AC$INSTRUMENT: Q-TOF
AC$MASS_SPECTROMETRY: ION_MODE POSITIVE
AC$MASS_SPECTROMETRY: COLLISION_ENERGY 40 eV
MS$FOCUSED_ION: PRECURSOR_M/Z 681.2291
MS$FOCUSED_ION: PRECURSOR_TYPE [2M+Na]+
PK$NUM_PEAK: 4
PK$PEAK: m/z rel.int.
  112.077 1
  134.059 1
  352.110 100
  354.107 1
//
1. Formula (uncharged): C17H19N3O2S
2. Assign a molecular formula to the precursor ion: C34H38N6NaO4S2+
3. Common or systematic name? 5-methyl-2-{[2-(2-oxopyrrolidin-1-yl)ethyl]sulfanyl}-6-phenyl-1,4-dihydropyrimidin-4-one
4. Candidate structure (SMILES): Cc1c(-c2ccccc2)[nH]c(SCCN2CCCC2=O)nc1=O
